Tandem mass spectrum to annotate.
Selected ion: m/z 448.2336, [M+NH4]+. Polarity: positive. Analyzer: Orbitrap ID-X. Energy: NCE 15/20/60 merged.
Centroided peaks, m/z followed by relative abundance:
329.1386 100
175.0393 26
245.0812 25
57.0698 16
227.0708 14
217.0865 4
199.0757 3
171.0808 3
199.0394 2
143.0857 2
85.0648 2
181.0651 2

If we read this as [M+NH4]+, the neutral should be 448.2336 - 18.0338 = 430.1998 Da.
The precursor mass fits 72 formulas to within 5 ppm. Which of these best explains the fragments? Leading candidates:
C19H27N8O2P +0.7 ppm, 65%
C15H32FN4O7P +1.2 ppm, 69%
C24H30O7 +1.4 ppm, 100%
C12H31ClN10O3S +1.8 ppm, 72%
C22H32F2O4S +1.9 ppm, 73%
Note: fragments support C24H30O7 best. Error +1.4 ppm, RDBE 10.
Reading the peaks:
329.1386 C19H21O5+, loss of C5H13NO2
245.0812 C14H13O4+, loss of C10H21NO3
227.0708 C14H11O3+, loss of C10H23NO4
175.0393 C10H7O3+, loss of C14H27NO4
57.0698 C4H9+, loss of C20H25NO7; butyl cation
Here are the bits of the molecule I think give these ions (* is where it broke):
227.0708 *C1c2c(ccc3ccc(=O)oc23)OC(C)(C)C1*
Hence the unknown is CC(C)CC(=O)OC1c2c(ccc3ccc(=O)oc23)OC(C)(C)C1OC(=O)CC(C)C, corresponding to C24H30O7.
Biosynthesis-based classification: Shikimates and Phenylpropanoids > Coumarins
